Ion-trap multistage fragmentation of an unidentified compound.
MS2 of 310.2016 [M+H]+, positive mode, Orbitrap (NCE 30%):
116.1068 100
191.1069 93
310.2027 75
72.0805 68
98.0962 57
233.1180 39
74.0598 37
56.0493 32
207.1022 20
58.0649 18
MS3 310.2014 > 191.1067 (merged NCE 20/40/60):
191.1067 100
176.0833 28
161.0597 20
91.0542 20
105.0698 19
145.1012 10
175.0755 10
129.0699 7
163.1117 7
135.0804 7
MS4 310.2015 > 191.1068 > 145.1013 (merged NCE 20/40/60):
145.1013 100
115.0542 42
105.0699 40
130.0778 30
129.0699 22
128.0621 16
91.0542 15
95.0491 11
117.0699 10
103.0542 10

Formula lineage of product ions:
C17H28NO4+ -(C5H13NO2)-> C12H15O2+ -(CH2O2)-> C11H13+
So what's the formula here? C17H27NO4
Which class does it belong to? Benzenoids > Phenol esters
Compound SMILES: CC(=O)Oc1c(C)cc(OCC(O)CNC(C)C)c(C)c1C
Proposed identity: Metipranolol
